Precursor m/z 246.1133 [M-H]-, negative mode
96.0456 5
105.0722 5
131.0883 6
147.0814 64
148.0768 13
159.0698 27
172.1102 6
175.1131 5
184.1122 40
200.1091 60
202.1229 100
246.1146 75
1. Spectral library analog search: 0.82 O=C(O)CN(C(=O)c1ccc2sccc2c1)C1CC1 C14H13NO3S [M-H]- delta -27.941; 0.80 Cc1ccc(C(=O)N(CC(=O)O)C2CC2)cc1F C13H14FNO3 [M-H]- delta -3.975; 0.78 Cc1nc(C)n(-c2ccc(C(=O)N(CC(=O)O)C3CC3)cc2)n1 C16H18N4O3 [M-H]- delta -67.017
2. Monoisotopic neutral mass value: 247.1208
3. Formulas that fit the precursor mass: C12H19F2NS (-0.2 ppm), C14H17NO3 (-1.1 ppm), C8H18N5O2P (+3.1 ppm), C12H16F3NO (+8.8 ppm); 10 CHNOPSFCl formulas within 10 ppm
4. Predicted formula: C14H17NO3
5. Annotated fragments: 202.1229 C13H16NO-; 200.1091 C13H14NO-; 147.0814 C10H11O-
6. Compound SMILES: C=CCN(CC(=O)O)C(=O)c1cc(C)cc(C)c1
7. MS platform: Bruker timsTOF Pro 2
8. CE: 20 eV
9. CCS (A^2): 163.6
